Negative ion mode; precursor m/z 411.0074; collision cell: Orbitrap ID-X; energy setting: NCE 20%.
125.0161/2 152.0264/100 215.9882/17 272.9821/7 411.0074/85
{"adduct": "[M-H]-", "neutral_mass": "412.0141", "formula": "C17H17ClN2O2S3", "name": "N-[2-(4-chlorophenyl)ethyl]-2-methyl-5-(4-methyl-1,3-thiazol-2-yl)thiophene-3-sulfonamide", "smiles": "Cc1csc(-c2cc(S(=O)(=O)NCCc3ccc(Cl)cc3)c(C)s2)n1"}
